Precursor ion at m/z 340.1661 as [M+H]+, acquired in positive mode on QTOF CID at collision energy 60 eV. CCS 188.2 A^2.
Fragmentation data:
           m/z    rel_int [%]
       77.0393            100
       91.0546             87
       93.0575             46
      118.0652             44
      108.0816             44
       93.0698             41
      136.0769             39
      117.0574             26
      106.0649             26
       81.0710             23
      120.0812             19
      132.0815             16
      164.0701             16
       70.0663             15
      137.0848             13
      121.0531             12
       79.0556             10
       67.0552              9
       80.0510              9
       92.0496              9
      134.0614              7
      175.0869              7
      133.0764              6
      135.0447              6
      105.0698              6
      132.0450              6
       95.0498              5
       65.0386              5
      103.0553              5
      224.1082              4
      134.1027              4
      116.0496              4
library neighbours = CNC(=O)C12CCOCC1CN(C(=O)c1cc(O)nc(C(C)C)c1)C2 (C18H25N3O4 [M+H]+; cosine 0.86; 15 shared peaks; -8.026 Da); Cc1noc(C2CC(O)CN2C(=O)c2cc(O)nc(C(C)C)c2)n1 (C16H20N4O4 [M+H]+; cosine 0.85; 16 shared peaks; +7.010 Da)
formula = C19H21N3O3
diagnostic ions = 77.0393 = phenyl
smiles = CC(C)c1cc(C(=O)N2CCN(c3ccccc3)C(=O)C2)cc(O)n1
